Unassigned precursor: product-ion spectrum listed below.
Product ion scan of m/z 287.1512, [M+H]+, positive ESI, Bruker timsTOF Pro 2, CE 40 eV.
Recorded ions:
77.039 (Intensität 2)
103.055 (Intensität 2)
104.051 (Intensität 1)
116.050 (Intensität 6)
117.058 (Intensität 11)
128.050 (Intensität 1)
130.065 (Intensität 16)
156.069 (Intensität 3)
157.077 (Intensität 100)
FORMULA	C15H18N4O2
SMILES	NC(=O)C1CN(Cc2ccn(-c3ccccc3)n2)CCO1
